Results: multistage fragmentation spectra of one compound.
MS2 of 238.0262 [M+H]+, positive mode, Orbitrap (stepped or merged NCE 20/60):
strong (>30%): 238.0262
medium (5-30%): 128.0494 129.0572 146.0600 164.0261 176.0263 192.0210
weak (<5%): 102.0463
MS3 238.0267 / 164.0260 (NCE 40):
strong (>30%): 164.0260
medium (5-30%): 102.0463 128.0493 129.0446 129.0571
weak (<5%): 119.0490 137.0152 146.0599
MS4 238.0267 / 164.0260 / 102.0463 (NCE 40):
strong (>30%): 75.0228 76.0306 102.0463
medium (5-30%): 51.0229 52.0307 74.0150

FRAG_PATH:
C11H9ClNO3+, minus C2H2O3 gives C9H7ClN+
Give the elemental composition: C11H8ClNO3. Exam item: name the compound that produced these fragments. 6-chloro-1-methyl-4-oxo-1,4-dihydroquinoline-3-carboxylic acid. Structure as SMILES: Cn1cc(C(=O)O)c(=O)c2cc(Cl)ccc21.
